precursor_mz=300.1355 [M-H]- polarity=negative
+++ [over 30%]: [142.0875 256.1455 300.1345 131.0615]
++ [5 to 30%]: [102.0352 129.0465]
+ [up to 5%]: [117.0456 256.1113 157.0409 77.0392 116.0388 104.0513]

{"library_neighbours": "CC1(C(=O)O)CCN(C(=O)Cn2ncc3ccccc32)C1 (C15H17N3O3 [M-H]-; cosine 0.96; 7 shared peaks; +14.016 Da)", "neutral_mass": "301.1426", "formula": "C16H19N3O3", "fragments": "256.1455 C15H18N3O-; 256.1113 C14H14N3O2-; 142.0875 C7H12NO2-; 131.0615 C8H7N2-; 129.0465 C8H5N2-; 117.0456 C7H5N2-; 102.0352 C7H4N-", "smiles": "CC1C(C(=O)O)CCCN1C(=O)Cn1ncc2ccccc21", "instrument": "Bruker timsTOF Pro 2", "collision_energy": "20/40/60 eV combined", "ccs": "181.3"}
